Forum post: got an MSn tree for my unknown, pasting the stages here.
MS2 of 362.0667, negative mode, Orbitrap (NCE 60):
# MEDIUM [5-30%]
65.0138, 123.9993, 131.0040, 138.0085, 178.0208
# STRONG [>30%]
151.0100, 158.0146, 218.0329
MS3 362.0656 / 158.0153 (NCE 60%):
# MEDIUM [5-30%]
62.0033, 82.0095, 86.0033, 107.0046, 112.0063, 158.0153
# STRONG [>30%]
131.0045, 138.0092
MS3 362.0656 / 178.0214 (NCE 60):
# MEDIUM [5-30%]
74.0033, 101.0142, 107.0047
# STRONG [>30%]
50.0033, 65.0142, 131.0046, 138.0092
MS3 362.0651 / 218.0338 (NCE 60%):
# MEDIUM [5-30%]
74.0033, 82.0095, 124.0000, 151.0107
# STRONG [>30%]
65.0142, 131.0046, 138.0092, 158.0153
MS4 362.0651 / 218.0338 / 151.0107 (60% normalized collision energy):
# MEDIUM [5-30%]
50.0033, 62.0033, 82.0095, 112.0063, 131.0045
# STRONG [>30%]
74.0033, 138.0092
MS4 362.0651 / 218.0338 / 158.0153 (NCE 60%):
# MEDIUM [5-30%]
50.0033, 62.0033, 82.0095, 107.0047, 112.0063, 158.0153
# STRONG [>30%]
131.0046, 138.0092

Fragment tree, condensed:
C16H8F4N5O-, minus C8H6F2N2O gives C8H2F2N3-
C16H8F4N5O-, minus C8H4N2O gives C8H4F4N3-, minus CH3F2N gives C7HF2N2-
C16H8F4N5O-, minus C8H4N2O gives C8H4F4N3-, minus F3H3 gives C8HFN3-
1. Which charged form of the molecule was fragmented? [M-H]-
2. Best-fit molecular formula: C16H9F4N5O
3. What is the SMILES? n12nc(C(=O)Nc3ccc(C#N)cc3)cc1nc(C(F)F)cc2C(F)F
